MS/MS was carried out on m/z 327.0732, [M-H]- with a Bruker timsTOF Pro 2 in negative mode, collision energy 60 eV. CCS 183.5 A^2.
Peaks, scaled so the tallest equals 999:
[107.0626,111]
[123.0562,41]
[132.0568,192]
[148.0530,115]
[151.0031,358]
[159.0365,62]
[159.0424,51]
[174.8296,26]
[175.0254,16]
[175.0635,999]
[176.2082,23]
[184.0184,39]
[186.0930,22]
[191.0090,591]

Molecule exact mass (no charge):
328.0794
Precursor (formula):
C16H12FN4OS-
Formula:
C16H13FN4OS
Compute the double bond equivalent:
12
Groups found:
amide; benzene ring; thiazole; pyrimidine; aryl fluoride
Give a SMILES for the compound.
Cc1cc(C(=O)Nc2nc(-c3cccc(F)c3)cs2)nc(C)n1
Best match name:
N-[4-(3-fluorophenyl)-1,3-thiazol-2-yl]-2,6-dimethylpyrimidine-4-carboxamide
